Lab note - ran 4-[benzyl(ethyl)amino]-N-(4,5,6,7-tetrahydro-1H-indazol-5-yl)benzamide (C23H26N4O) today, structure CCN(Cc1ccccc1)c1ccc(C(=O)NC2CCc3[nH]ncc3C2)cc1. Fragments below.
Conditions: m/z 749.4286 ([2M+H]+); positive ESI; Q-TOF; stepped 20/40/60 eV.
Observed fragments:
212.146 / 23.5; 238.126 / 9.6; 238.133 / 9.8; 375.220 / 100.0 C23H27N4O+
Collision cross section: 276.6
